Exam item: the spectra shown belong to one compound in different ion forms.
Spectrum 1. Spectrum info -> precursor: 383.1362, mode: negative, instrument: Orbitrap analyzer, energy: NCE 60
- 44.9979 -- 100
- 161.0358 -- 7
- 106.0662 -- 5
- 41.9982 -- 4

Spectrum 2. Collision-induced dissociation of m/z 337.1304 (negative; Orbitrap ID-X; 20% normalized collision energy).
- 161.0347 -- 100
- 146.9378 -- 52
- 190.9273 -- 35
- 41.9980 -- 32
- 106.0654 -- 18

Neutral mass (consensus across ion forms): 338.1380 from 383.1362 as [M+HCOO]-, 338.1377 from 337.1304 as [M-H]-
- Empirical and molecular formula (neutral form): C18H18N4O3
- What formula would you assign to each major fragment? from the [M-H]- precursor, 41.9980 CNO-
- Inferred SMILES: N(C(=O)NCCn1nc(-c2ccco2)ccc1=O)c1cccc(C)c1
